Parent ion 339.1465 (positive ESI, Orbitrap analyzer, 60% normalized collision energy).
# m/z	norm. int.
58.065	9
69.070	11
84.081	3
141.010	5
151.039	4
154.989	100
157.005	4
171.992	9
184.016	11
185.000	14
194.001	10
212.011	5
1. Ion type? [M+H]+
2. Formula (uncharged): C17H23ClN2O3
3. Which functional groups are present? amide, benzene ring, aryl chloride
4. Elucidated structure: CC(C)N(C(=O)COc1ccc(Cl)cc1C(N)=O)C1CCCC1
